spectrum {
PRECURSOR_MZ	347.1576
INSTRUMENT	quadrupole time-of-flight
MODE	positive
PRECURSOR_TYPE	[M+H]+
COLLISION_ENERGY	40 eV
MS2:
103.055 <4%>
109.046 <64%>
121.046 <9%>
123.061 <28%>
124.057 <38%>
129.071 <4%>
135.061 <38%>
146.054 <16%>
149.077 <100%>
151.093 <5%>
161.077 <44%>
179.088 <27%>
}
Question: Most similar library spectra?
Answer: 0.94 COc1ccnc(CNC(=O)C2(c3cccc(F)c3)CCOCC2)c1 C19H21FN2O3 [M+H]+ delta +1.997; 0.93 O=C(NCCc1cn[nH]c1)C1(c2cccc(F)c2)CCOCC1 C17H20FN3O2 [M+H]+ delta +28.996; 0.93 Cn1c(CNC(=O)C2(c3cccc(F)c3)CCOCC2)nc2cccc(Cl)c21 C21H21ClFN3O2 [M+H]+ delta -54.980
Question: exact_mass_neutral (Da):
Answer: 346.1493
Question: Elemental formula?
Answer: C19H20F2N2O2
Question: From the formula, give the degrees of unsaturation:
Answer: 10
Question: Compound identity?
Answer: 4-(3-fluorophenyl)-N-[(1R)-1-(3-fluoropyridin-2-yl)ethyl]oxane-4-carboxamide
Question: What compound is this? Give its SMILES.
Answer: c1cc(F)cc(C2(C(=O)NC(C)c3ncccc3F)CCOCC2)c1
